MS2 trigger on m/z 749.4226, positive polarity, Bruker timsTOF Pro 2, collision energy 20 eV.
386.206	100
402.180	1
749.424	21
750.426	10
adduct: [2M+Na]+
formula: C19H29N3O4
fragments: 386.206 C19H29N3NaO4+
rdbe: 7
